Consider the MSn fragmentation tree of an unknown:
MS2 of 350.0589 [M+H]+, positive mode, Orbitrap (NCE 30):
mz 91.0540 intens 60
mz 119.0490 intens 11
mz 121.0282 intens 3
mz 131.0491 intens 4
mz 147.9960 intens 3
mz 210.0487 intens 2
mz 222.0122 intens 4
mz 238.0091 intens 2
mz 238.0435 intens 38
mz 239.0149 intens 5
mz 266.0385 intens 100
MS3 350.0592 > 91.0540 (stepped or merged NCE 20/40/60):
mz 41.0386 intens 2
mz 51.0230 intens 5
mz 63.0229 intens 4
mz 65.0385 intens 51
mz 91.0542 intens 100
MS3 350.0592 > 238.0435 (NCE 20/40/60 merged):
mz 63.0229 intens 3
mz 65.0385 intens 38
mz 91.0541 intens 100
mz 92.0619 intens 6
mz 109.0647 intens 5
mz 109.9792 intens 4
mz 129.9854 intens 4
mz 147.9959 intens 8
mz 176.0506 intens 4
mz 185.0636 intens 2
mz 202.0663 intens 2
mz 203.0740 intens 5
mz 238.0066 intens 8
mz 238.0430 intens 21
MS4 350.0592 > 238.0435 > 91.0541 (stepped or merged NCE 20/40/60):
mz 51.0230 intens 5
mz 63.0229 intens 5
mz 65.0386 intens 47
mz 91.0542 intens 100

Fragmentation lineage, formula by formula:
C17H14ClFNO4+ -(C10H7ClFNO4)-> C7H7+
C17H14ClFNO4+ -(C5H4O3)-> C12H10ClFNO+ -(C5H3ClFNO)-> C7H7+
{"formula": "C17H13ClFNO4", "class": "Benzene and substituted derivatives / 2-phenoxypropionic acid esters", "smiles": "C#CCOC(=O)C(C)Oc1ccc(Oc2ncc(Cl)cc2F)cc1", "name": "Clodinafop-Propargyl"}
